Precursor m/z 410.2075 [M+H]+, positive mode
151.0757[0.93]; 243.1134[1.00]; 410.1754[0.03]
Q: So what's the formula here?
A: C23H27N3O4
Q: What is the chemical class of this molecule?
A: Organic acids and derivatives > Carboxylic acids and derivatives > Amino acids, peptides, and analogues
Q: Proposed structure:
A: O=C1C2CCCCN2c2ccc(C(=O)NCc3ccc(OC)cc3OC)cc2N1C
Q: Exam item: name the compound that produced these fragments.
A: N-[(2,4-DIMETHOXYPHENYL)METHYL]-5-METHYL-6-OXO-5H,6H,6AH,7H,8H,9H,10H-PYRIDO[1,2-A]QUINOXALINE-3-CARBOXAMIDE
Q: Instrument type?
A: Orbitrap ID-X
Q: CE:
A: NCE 20
